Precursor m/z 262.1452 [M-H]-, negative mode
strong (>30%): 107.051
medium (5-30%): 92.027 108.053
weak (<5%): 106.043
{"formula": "C15H21NO3", "smiles": "Cc1cccc(OCCN2CCC(C)(C(=O)O)C2)c1", "instrument": "Bruker timsTOF Pro 2", "collision_energy": "60 eV", "ccs": "166.2"}
